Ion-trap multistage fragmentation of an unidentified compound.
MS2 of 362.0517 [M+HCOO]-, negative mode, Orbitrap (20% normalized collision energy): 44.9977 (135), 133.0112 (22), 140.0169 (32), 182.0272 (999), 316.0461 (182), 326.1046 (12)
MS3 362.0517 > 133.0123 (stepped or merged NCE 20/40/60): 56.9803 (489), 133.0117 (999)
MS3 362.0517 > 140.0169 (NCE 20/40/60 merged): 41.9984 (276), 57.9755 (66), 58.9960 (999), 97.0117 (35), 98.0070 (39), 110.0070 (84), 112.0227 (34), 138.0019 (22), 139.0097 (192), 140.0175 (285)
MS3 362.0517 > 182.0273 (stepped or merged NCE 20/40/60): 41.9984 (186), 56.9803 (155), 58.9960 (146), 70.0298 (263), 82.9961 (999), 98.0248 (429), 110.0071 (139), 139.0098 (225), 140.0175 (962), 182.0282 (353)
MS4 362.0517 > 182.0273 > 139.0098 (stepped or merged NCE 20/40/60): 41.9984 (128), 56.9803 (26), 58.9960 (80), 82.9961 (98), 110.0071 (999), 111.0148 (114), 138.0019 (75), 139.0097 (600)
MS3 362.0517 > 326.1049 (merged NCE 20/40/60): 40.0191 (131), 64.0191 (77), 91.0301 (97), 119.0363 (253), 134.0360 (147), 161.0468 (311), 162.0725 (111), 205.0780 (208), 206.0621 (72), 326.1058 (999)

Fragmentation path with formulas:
C17H16NO4S2- -(C9H11NO4S)-> C8H5S-
C17H16NO4S2- -(C11H10O3S)-> C6H6NOS-
C17H16NO4S2- -(C9H8O2S)-> C8H8NO2S- -(C2H3O)-> C6H5NOS-
formula	C16H15NO2S2
smiles	CC(O)(CNC(=O)c1ccsc1)c1cc2ccccc2s1
name	N-[2-(1-benzothiophen-2-yl)-2-hydroxypropyl]thiophene-3-carboxamide
